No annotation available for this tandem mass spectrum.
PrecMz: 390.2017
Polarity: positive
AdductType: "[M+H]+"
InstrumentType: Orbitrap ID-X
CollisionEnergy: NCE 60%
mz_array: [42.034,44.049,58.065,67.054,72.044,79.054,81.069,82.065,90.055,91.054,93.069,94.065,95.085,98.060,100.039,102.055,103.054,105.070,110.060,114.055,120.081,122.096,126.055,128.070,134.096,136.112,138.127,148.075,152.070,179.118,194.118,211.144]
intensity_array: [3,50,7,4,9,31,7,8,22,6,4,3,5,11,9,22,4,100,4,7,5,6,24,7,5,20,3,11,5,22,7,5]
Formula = C20H27N3O5
Smiles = COc1cccc(NC(=O)N2C3CCC2CC2(C3)CN(C)C(=O)CO2)c1OC
